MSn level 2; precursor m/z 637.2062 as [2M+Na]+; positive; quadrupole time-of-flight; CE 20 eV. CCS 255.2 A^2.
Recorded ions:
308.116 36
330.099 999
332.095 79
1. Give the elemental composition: C15H18ClN3O2
